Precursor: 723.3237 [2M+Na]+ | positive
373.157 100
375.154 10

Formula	C18H26N2O3S
Instrument	Bruker timsTOF Pro 2
Collision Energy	60 eV
Ccs	261.3
